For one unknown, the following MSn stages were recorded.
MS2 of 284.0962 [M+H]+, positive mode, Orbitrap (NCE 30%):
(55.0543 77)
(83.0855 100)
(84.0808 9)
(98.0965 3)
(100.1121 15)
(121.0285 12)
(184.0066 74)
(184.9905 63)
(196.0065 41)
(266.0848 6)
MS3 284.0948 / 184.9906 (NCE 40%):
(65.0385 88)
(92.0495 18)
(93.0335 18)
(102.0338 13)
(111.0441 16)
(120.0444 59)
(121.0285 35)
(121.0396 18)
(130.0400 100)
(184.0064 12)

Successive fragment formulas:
C13H18NO4S+, minus C6H13N gives C7H5O4S+
Write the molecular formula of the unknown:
C13H17NO4S
2D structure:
CC1CCCCN1S(=O)(=O)c1ccccc1C(=O)O
